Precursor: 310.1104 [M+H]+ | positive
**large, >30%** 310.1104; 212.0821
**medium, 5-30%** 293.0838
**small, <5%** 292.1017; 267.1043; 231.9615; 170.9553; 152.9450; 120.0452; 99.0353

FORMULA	C16H12FN5O
RDBE	13
SMILES	CC1(c2ncncc2F)NC(=O)c2cc(-c3cn[nH]c3)ccc21
INSTRUMENT	Orbitrap ID-X
COLLISION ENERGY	NCE 20%
